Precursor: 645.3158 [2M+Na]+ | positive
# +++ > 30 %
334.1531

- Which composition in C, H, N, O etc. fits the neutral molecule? C18H21N3O2
- What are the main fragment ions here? 334.1531 C18H21N3NaO2+
- MS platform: Bruker timsTOF Pro 2
- CE: 20 eV
- CCS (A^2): 242.7
